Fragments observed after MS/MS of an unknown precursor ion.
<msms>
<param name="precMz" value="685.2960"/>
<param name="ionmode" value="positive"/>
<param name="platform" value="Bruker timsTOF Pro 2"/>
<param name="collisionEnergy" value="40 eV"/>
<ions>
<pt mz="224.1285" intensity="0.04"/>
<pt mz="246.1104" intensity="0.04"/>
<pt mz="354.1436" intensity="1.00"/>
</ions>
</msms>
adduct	[2M+Na]+
formula	C17H21N3O4
smiles	O=C(CCc1nc(-c2ccco2)no1)N1CCOC2CCCCC21
